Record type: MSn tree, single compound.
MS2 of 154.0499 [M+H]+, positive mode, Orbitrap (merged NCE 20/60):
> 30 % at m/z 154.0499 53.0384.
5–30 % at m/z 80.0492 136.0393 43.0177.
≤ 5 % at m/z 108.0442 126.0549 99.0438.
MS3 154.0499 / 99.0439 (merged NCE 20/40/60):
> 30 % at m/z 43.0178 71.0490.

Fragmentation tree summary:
C7H8NO3+, minus C2HNO gives C5H7O2+
1. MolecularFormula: C7H7NO3
2. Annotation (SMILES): Cc1ccc(C(=O)O)c(=O)[nH]1
3. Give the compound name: 2-Hydroxy-6-methylnicotinic acid
